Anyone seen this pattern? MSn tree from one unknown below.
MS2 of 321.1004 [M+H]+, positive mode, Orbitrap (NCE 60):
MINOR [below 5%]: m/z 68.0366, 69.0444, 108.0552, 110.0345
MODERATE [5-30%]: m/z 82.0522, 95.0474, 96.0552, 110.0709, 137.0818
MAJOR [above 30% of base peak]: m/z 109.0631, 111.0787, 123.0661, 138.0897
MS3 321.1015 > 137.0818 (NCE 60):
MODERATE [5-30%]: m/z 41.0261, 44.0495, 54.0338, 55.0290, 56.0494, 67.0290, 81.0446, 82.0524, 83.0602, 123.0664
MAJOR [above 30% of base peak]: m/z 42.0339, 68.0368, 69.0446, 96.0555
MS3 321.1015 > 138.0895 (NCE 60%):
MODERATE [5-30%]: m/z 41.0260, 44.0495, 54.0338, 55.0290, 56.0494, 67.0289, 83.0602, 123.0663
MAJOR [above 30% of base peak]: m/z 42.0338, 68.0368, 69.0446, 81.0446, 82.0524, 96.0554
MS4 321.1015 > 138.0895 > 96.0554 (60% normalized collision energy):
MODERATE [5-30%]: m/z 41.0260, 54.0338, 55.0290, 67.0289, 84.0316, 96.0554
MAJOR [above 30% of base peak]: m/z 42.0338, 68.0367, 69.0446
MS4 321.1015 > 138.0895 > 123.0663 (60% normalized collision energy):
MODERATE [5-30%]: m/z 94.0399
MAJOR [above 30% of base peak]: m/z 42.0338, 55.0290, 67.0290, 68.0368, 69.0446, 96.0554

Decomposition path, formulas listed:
C14H17N4O3S+ -(C8H8O3S)-> C6H9N4+
C14H17N4O3S+ -(C8H7O3S)-> C6H10N4+ -(C2H4N)-> C4H6N3+
C14H17N4O3S+ -(C8H7O3S)-> C6H10N4+ -(CH3)-> C5H7N4+
Which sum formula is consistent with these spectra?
C14H16N4O3S
Proposed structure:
CN(C)c1ncc(NS(=O)(=O)c2ccc3c(c2)CCO3)cn1
